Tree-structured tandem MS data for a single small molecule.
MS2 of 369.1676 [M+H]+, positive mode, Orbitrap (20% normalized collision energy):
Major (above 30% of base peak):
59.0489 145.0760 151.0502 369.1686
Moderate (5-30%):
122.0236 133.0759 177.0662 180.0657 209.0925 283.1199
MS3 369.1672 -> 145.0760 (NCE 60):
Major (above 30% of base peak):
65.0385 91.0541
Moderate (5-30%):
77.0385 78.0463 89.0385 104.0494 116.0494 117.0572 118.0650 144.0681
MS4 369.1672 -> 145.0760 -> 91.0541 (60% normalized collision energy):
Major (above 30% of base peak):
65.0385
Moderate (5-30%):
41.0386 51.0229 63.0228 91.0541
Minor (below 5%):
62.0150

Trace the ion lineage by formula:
C18H21N6O3+ -(C9H12N4O3)-> C9H9N2+ -(C2H2N2)-> C7H7+
formula: C18H20N6O3
smiles: COCCOc1cc(C(=O)NCc2nnnn2-c2ccc(C)cc2)ccn1
